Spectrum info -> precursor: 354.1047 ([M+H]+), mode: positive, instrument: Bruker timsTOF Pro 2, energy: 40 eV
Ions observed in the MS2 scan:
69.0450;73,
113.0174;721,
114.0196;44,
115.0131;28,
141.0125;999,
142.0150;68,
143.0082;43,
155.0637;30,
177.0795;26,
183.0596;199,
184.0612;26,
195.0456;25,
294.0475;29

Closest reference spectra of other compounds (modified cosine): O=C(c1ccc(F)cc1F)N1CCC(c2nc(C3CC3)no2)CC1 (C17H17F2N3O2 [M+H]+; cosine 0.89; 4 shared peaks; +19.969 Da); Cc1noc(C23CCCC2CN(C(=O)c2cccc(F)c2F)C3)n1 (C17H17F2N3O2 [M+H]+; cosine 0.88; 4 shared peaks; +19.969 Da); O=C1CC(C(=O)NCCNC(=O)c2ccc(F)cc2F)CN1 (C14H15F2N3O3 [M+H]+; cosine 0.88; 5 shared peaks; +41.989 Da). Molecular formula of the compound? C16H20ClN3O2S. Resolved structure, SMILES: C(=O)(CSc1nccn1C(C)C)Nc1cc(C)c(Cl)cc1OC.
